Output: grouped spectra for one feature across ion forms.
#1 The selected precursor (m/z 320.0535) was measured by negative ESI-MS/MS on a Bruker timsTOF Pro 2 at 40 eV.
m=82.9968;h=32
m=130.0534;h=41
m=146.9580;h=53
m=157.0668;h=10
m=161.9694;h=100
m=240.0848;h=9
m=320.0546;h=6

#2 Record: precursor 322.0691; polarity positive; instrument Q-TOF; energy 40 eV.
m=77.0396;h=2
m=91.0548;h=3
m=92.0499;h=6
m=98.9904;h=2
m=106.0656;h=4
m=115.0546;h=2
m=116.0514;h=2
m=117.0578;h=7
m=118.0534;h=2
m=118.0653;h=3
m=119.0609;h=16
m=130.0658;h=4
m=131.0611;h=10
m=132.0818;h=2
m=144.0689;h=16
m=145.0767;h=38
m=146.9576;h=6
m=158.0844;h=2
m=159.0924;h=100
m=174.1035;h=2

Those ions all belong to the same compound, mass 321.0608 from 320.0535 as [M-H]-, 321.0618 from 322.0691 as [M+H]+.
Anyone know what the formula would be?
C14H15N3O2S2
Q: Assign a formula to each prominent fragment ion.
from the [M-H]- precursor, 161.9694 C4H4NO2S2-; 146.9580 C4H3O2S2-; 130.0534 C8H6N2-; 82.9968 C4H3S-
Which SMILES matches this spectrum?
Cn1nc(CCNS(=O)(=O)c2cccs2)c2ccccc21
